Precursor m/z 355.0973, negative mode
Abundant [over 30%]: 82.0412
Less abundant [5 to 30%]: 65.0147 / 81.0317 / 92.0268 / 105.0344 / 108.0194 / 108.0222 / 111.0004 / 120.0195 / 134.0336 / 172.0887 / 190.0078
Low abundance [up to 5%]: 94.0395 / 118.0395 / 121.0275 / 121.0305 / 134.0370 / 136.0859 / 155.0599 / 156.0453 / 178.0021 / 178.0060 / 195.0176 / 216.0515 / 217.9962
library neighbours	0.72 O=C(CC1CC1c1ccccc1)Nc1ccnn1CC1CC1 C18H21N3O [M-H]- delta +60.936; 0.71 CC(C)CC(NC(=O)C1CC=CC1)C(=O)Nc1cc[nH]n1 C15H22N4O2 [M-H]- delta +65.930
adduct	[M-H]-
formula	C18H17ClN4O2
smiles	Clc1ccc(-c2nc(CC(=O)Nc3ccnn3CC3CC3)co2)cc1
instrument	Bruker timsTOF Pro 2
collision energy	60 eV
ccs	193.0
